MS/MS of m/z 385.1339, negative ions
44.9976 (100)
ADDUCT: [M+HCOO]-
CANDIDATE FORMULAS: C18H20N4OS (-0.3 ppm), C15H27ClFO3P (-3.9 ppm), C13H15F3N8 (-4.4 ppm); 29 CHNOPSFCl formulas within 5 ppm
FORMULA: C18H20N4OS
GROUPS: urea; benzene ring; thiophene; pyrazole
SMILES: Cn1cc(-c2ccc(CCNC(=O)NCc3ccccc3)s2)cn1
INSTRUMENT: Orbitrap ID-X
COLLISION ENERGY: 60% (normalized)
